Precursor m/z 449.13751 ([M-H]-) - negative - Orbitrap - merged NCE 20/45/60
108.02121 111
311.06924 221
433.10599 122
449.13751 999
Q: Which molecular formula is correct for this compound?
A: C24H23ClN4O3
Q: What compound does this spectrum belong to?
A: HhAntag
Q: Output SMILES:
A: COc1cc(OC)cc(C(=O)Nc2ccc(Cl)c(-c3nc4ccc(N(C)C)cc4[nH]3)c2)c1
